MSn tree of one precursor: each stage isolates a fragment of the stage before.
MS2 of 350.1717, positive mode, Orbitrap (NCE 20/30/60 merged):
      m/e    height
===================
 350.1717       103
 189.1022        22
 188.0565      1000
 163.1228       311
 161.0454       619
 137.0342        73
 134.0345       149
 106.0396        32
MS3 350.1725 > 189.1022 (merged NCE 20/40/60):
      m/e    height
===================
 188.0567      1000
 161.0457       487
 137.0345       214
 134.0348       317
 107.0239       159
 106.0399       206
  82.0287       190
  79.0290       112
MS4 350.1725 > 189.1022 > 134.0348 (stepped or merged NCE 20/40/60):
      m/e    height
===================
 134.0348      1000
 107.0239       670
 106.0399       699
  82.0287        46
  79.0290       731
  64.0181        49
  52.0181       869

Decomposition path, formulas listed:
C18H20N7O+ -(C7H7N5)-> C11H13N2O+
Ion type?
[M+H]+
Deduce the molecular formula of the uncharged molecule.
C18H19N7O
Enter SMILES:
O=C(Nc1ccc(-n2nccn2)nc1)N1CCC(c2cccnc2)CC1
